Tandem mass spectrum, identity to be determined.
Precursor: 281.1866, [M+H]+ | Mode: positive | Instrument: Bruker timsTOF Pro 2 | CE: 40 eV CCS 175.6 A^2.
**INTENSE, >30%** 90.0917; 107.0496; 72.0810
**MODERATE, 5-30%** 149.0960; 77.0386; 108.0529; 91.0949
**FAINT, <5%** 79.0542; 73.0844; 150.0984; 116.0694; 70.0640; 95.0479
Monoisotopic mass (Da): 280.1787. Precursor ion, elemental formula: C15H25N2O3+. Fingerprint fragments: 77.0386 = phenyl. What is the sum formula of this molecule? C15H24N2O3. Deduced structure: N(Cc1cccc(OC(C)C)c1)C(=O)N(C)C(C)CO.
